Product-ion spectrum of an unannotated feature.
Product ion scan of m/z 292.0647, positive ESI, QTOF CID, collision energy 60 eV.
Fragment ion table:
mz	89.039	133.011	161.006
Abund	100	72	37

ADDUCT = [M+H]+
FORMULA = C14H13NO4S
SMILES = O=C(O)C1CN(C(=O)c2csc3ccccc23)CCO1
